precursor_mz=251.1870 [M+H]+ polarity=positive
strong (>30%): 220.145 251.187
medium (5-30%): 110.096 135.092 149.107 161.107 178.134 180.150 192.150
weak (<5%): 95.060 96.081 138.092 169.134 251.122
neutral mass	250.1794
candidate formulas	C13H22N4O (+1.4 ppm), C10H23FN4O2 (-3.1 ppm)
formula	C13H22N4O
precursor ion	C13H23N4O+
smiles	CC(=O)NCC1CCCN(C)C1c1cnn(C)c1
instrument	Orbitrap ID-X
collision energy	20% (normalized)
